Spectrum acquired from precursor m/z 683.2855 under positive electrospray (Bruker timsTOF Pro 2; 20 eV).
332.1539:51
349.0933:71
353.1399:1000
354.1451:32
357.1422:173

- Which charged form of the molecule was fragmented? [2M+Na]+
- Theoretical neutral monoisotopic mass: 330.1492
- Formula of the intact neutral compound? C17H19FN4O2
